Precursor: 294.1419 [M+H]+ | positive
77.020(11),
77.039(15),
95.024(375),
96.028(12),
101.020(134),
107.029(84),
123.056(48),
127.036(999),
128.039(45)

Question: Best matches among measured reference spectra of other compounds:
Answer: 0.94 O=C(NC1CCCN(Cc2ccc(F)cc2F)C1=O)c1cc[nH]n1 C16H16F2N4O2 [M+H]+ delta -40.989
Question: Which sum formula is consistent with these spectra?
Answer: C15H17F2N3O
Question: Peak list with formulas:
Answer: 127.036 C7H5F2+; 123.056 C6H7N2O+; 107.029 C7H4F+; 95.024 C4H3N2O+
Question: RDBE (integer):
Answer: 8
Question: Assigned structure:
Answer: c1(F)ccc(C(C)CNC(=O)c2cnn(CC)c2)cc1F
Question: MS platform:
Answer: Bruker timsTOF Pro 2
Question: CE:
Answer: 60 eV
Question: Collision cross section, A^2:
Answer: 167.9
